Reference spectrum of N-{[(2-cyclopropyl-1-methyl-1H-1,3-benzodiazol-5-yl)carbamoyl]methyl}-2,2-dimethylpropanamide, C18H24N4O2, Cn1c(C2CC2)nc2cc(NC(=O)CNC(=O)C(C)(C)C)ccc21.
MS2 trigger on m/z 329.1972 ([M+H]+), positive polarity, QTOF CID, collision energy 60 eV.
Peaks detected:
- 147.0796	59%
- 171.0905	33% <C11H11N2+>
- 172.0900	83%
- 173.0954	69%
- 187.1107	28%
- 188.1189	100% <C11H14N3+>
- 200.1190	69% <C12H14N3+>
- 214.0979	56% <C12H12N3O+>
CCS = 191.0
